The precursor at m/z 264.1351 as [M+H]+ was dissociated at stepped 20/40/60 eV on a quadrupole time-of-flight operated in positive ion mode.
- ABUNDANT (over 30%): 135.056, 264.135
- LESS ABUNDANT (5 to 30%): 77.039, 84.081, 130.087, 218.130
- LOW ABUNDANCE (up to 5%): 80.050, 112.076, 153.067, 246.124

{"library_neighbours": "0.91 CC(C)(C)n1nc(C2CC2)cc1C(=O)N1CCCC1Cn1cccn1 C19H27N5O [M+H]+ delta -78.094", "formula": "C13H17N3O3", "fragments": "218.130 C12H16N3O+; 135.056 C7H7N2O+; 130.087 C6H12NO2+; 84.081 C5H10N+; 77.039 C6H5+", "smiles": "CC1(C(=O)O)CCN(C(=O)c2cc(C3CC3)[nH]n2)C1", "name": "1-(5-cyclopropyl-1H-pyrazole-3-carbonyl)-3-methylpyrrolidine-3-carboxylic acid"}
